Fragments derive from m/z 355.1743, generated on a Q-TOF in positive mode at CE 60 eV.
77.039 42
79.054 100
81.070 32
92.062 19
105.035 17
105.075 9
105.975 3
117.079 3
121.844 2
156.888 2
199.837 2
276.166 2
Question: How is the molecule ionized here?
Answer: [M+Na]+
Question: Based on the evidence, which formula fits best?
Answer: C17H24N4O3
Question: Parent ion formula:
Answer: C17H24N4NaO3+
Question: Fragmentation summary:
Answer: 81.070 C6H9+, 79.054 C6H7+, 77.039 C6H5+
Question: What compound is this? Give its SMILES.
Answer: CCOC1CC(Nc2c(C#N)c(=O)n(C)c(=O)n2C)C12CCCC2
